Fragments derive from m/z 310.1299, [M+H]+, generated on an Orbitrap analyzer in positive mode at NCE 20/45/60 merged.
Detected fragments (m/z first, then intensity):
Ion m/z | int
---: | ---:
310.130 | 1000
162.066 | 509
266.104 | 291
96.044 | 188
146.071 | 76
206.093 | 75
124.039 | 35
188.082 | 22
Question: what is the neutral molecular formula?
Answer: C16H15N5O2
Question: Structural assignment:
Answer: c1ccc(-c2nc(-c3ccnc(N4CCOCC4)c3)no2)nc1
Question: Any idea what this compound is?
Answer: 4-{4-[5-(PYRIDIN-2-YL)-1,2,4-OXADIAZOL-3-YL]PYRIDIN-2-YL}MORPHOLINE
